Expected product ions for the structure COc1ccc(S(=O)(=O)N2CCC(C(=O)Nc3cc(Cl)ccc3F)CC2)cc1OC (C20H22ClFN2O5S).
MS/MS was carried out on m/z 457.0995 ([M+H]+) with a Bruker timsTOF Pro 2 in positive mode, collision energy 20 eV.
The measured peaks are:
**abundant (over 30%)** 284.0956 312.0906
**less abundant (5 to 30%)** 201.0227 230.0489 239.0755 457.1011
**low abundance (up to 5%)** 137.0605 196.0330
CCS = 201.1
